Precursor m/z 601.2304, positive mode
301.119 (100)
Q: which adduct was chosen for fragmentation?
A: [2M+H]+
Q: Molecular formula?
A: C16H16N2O4
Q: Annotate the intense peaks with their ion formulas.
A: 301.119 C16H17N2O4+
Q: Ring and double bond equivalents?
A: 10
Q: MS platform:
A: Bruker timsTOF Pro 2
Q: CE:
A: 20 eV
Q: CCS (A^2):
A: 244.2
